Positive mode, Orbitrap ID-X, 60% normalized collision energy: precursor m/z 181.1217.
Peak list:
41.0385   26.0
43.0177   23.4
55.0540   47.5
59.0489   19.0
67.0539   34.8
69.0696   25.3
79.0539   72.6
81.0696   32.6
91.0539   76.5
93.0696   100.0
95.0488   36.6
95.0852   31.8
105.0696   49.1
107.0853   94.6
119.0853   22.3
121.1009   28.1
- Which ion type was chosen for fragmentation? [M+H]+
- Predicted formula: C11H16O2
- What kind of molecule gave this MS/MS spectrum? Organoheterocyclic compounds / Benzofurans
- 2D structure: C1(=O)C=C2C(C)(C)CCCC2(C)O1
- State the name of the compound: Dihydroactinidiolide
